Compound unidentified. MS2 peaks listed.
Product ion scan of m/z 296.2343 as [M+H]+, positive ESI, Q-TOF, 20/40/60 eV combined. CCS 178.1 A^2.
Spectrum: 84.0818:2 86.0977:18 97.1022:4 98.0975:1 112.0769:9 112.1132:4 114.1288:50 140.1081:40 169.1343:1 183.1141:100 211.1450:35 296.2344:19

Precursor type [M+H]+; M(neutral) = 296.2343 - 1.0073 = 295.2270 Da.
Mass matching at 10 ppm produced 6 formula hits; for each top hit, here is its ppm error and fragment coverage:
C16H29N3O2 +3.5 ppm, 100%
C11H30ClN7 +6.4 ppm, 77%
C9H26FN9O +8.8 ppm, 81%
C16H29N3O2 accounts for the largest share of fragment intensity and is selected (+3.5 ppm, RDBE 4).
Candidate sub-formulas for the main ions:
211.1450 C11H19N2O2+, loss of piperidine (C5H11N)
183.1141 C9H15N2O2+, loss of C7H15N
140.1081 C8H14NO+, loss of C8H16N2O
114.1288 C7H16N+, loss of C9H14N2O2
86.0977 C5H12N+, loss of C11H18N2O2
Observed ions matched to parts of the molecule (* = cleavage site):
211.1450 *C(=O)CCNC(=O)N1CC(C)CC(C)C1
183.1141 *C(=O)NCCC(=O)N1CCCCC1
114.1288 *N1CC(C)CC(C)C1
86.0977 *N1CCCCC1
ID: CC1CC(C)CN(C(=O)NCCC(=O)N2CCCCC2)C1  FORMULA: C16H29N3O2
